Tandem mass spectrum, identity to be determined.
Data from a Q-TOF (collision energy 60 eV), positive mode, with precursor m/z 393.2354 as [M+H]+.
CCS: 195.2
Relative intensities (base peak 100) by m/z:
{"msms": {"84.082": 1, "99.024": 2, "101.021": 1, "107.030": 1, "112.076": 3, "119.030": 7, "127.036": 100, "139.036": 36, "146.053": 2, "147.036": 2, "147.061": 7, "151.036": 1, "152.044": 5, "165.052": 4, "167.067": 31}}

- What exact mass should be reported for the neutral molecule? 392.2275
- Proposed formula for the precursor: C22H31F2N2O2+
- Which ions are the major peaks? 167.067 C10H9F2+, 165.052 C10H7F2+, 152.044 C9H6F2+, 139.036 C8H5F2+, 127.036 C7H5F2+, 112.076 C6H10NO+
- Looking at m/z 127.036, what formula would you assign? C7H5F2+
- Neutral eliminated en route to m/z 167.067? C12H22N2O2
- Which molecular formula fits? C22H30F2N2O2
- Identify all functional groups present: amide, benzene ring, piperidine, aryl fluoride
- Tentative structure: C1CC(C(=O)NC(C)C(C)C)CCN1C(=O)C1(c2ccc(F)cc2F)CCC1
